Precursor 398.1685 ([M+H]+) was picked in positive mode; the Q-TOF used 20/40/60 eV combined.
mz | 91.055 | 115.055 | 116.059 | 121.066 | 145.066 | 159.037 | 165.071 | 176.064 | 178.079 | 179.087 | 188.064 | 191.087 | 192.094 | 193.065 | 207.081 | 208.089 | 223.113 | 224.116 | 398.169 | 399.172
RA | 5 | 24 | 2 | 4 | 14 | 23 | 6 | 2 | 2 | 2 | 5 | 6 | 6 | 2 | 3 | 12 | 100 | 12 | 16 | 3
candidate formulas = C22H21F2N3O2 (+2.6 ppm), C16H23N5O7 (+3.7 ppm), C12H25FN7O5P (-6.7 ppm); 108 CHNOPSFCl formulas within 10 ppm
formula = C22H21F2N3O2
smiles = COc1ccc2c(c1)CN(C(=O)c1ccn(CC(F)F)n1)C(c1ccccc1)C2
name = 2-[1-(2,2-difluoroethyl)-1H-pyrazole-3-carbonyl]-7-methoxy-3-phenyl-1,2,3,4-tetrahydroisoquinoline
